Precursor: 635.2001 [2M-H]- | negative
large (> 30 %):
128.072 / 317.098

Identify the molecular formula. C16H18N2O3S
Identify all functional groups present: carboxylic acid; amide; benzene ring; thiazole
Structure, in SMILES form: O=C(CCc1nc2ccccc2s1)NC1(C(=O)O)CCCC1
Which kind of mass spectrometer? Bruker timsTOF Pro 2
Energy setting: stepped 20/40/60 eV
CCS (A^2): 248.3
